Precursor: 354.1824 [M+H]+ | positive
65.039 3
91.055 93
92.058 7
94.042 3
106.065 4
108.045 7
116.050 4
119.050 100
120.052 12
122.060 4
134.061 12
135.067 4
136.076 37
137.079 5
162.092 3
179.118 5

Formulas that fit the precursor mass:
C17H24FN3O4 (+0.1 ppm), C19H28ClNO3 (-1.8 ppm), C20H23N3O3 (+3.3 ppm), C18H20FN7 (-3.7 ppm), C14H28ClN3O5 (+9.6 ppm); 44 CHNOPSFCl formulas within 10 ppm
Proposed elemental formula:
C20H23N3O3
Candidate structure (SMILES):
Cc1ccc(C(=O)NCC(=O)N2CCN(c3ccc(O)cc3)CC2)cc1
Putative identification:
N-{2-[4-(4-hydroxyphenyl)piperazin-1-yl]-2-oxoethyl}-4-methylbenzamide
MS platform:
Bruker timsTOF Pro 2
Which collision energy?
60 eV
Collision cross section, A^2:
185.4
